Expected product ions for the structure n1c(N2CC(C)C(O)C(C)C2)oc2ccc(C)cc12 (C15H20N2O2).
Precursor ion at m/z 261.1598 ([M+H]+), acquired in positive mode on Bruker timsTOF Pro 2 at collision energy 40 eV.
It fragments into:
mz <- c(91.054, 95.086, 107.049, 134.060, 147.065, 149.071, 159.056, 160.076, 161.072, 174.092, 187.087, 201.103, 213.103, 243.150, 261.159)
RelativeIntensity <- c(0.067, 0.051, 0.100, 0.082, 0.130, 0.184, 0.063, 0.047, 1.000, 0.051, 0.077, 0.744, 0.041, 0.172, 0.061)
ion <- c("C7H7+", "C7H11+", NA, "C8H8NO+", NA, "C8H9N2O+", "C9H7N2O+", "C10H10NO+", "C9H9N2O+", "C11H12NO+", "C11H11N2O+", "C12H13N2O+", "C13H13N2O+", "C15H19N2O+", "C15H21N2O2+")
